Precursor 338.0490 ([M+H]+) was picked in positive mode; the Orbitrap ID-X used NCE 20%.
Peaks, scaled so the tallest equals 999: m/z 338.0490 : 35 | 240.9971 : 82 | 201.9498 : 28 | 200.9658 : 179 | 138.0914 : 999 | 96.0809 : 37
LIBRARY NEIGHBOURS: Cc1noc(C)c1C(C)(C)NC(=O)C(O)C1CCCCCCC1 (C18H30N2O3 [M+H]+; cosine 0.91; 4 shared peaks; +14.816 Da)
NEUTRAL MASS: 337.0426
FORMULA: C14H16BrN3O2
FRAGMENTS: 240.9971 C9H10BrN2O+; 200.9658 C6H6BrN2O+; 138.0914 C8H12NO+; 96.0809 C6H10N+
SMILES: Cc1noc(C)c1C(C)(C)NC(=O)c1ccc(Br)cn1
